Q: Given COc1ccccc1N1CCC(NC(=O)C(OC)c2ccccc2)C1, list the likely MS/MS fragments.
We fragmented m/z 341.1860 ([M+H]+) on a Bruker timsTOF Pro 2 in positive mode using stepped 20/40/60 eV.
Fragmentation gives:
341.187:100 121.061:35 174.092:34 136.076:24 191.119:20 175.099:20 309.159:17
